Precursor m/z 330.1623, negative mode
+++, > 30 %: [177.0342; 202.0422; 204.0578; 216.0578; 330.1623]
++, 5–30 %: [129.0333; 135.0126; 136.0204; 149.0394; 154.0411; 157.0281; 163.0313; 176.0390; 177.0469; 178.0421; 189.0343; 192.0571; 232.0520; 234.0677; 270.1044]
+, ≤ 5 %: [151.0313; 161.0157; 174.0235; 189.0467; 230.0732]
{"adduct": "[M-H]-", "formula": "C18H22FN3O2", "rdbe": "9", "groups": "methoxy, benzene ring, pyrimidine, aryl fluoride", "smiles": "COc1ccc2c(NC3CCOC4(CCCC4)C3)ncnc2c1F", "name": "8-fluoro-7-methoxy-N-{6-oxaspiro[4.5]decan-9-yl}quinazolin-4-amine", "instrument": "Orbitrap ID-X, MSn scans merged into one pseudo-MS2", "collision_energy": "stepped or merged NCE 20/40/45/60"}
